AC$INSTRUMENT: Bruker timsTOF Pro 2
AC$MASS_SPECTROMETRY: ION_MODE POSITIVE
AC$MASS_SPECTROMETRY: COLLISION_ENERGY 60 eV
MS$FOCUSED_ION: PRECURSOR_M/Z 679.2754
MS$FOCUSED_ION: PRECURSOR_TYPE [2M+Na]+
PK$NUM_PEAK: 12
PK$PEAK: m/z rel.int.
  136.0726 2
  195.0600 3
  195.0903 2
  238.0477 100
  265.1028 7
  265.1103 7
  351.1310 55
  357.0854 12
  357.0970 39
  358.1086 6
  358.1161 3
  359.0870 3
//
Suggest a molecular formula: C18H20N2O4
Assign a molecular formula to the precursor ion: C36H40N4NaO8+
Main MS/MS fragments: 351.1310 C18H20N2NaO4+; 238.0477 C12H9NNaO3+
SMILES: COC1CC(CO)N(C(=O)c2cc(Oc3ccccc3)ccn2)C1
